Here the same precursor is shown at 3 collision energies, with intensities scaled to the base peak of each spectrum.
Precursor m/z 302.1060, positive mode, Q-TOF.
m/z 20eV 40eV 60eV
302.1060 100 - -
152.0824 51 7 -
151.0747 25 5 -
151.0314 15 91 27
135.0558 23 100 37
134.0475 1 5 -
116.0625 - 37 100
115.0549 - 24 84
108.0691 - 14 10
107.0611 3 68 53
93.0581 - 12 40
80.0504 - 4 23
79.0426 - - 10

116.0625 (C9H8+) becomes the base peak at high energy, while 302.1060 (C16H17ClN3O+) holds that role at low energy.
{"adduct": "[M+H]+", "fragments": "152.0824 C7H10N3O+; 151.0747 C7H9N3O+; 151.0314 C9H8Cl+; 135.0558 C7H7N2O+; 116.0625 C9H8+; 115.0549 C9H7+; 108.0691 C6H8N2+; 107.0611 C6H7N2+", "formula": "C16H16ClN3O", "smiles": "O=C(NCc1ccncc1)NC1CCc2cc(Cl)ccc21"}
